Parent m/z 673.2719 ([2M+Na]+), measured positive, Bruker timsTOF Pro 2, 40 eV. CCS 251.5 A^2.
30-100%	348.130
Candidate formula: C16H18F3N3O.
